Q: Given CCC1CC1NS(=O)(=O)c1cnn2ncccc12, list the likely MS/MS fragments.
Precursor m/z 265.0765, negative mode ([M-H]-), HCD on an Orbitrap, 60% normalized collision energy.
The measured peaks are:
peakList = [(118.041, 100), (64.019, 12), (89.027, 9), (90.034, 7), (88.019, 6), (50.003, 6), (91.030, 5), (63.962, 4), (63.011, 2)]
